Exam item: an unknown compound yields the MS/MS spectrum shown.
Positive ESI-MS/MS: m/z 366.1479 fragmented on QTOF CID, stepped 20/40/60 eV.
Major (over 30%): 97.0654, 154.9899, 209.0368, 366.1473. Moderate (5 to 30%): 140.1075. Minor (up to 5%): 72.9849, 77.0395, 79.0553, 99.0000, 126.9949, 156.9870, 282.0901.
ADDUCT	[M+H]+
FORMULA	C19H24ClNO4
NAME	4-(2-chloro-4-cyclobutoxybenzoyl)-1,8-dioxa-4-azaspiro[5.5]undecane
SMILES	O=C(c1ccc(OC2CCC2)cc1Cl)N1CCOC2(CCCOC2)C1
